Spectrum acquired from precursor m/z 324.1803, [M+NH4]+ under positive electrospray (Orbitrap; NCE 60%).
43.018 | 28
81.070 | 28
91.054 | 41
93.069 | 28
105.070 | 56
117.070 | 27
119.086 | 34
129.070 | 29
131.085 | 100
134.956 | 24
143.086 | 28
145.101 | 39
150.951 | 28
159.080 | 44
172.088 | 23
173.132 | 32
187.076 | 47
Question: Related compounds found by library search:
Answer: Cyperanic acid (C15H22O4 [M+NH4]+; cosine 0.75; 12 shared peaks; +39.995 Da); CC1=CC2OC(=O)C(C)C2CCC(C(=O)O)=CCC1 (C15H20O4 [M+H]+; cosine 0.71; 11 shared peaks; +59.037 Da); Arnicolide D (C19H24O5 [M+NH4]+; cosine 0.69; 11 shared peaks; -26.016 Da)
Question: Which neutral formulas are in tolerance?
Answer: C17H22O5 (-0.8 ppm), C13H18F4N4 (-0.9 ppm), C12H23ClN4O3 (+2.0 ppm), C12H22F4O4 (+3.4 ppm), C10H19FN6O4 (+4.2 ppm); 15 CHNOPSFCl formulas within 5 ppm
Question: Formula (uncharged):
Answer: C17H22O5
Question: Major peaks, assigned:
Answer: 187.076 C12H11O2+, 131.085 C10H11+, 105.070 C8H9+
Question: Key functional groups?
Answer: ester, lactone, alcohol
Question: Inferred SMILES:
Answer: C1CC(OC(C)=O)C2(C)CC3(O)OC(=O)C(C)=C3CC2C1=C
Question: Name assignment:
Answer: (9a-hydroxy-3,8a-dimethyl-5-methylidene-2-oxo-4,4a,6,7,8,9-hexahydrobenzo[f][1]benzofuran-8-yl) acetate
Question: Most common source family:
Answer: Apiaceae
